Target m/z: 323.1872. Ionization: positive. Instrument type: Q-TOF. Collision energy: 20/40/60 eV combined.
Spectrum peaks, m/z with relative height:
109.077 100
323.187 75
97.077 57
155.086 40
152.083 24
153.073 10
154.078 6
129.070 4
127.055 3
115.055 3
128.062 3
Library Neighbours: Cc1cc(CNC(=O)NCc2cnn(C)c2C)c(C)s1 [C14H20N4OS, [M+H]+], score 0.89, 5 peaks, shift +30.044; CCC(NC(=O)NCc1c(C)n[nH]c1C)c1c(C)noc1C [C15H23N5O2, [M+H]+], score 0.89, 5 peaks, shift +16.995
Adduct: [M+H]+
Formula: C19H22N4O
Fragments: 155.086 C12H11+, 154.078 C12H10+, 152.083 C7H10N3O+, 109.077 C6H9N2+, 97.077 C5H9N2+
Groups: urea, benzene ring, pyrazole
Smiles: Cc1c(CNC(=O)NC(C)c2ccc3ccccc3c2)cnn1C
